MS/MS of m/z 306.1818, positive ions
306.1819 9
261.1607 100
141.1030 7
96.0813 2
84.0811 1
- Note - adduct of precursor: [M+H]+
- Elemental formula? C16H23N3O3
- Which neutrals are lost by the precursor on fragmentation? CH3NO (formamide (or NH3 + CO)) to 261.1607
- SMILES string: NC(=O)C1CCCCN1CC(=O)NCCOc1ccccc1
- Instrument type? Bruker timsTOF Pro 2
- CE: 20 eV
- Collision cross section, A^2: 173.3
